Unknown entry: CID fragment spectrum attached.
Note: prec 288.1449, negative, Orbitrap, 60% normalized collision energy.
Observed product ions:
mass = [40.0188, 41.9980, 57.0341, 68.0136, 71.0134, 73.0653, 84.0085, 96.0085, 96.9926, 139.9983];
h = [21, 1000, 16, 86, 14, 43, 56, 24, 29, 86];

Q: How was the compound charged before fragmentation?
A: [M-H]-
Q: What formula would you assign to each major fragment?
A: 139.9983 C5H2NO4-, 68.0136 C3H2NO-, 41.9980 CNO-
Q: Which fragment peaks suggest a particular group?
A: 41.9980 = cyanate
Q: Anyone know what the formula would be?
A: C13H23NO6
Q: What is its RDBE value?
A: 3
Q: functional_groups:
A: carboxylic acid, ester, carbamate
Q: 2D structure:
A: CC(C)(C)OC(=O)NC(CC(=O)O)C(=O)OC(C)(C)C
Q: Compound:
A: Boc-d-asp-otbu
